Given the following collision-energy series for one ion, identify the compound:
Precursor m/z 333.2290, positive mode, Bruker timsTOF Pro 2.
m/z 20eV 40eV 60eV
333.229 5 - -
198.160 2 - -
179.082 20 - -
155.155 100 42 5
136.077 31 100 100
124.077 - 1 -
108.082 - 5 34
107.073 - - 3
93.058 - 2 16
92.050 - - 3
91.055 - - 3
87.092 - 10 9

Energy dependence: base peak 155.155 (C9H19N2+) at low CE -> 136.077 (C8H10NO+) at high CE.
- Adduct: [M+H]+
- What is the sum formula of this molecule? C18H28N4O2
- Please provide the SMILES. Cc1cc(C)c(CNC(=O)N2CCN(C3CCCC3)CC2)c(=O)[nH]1
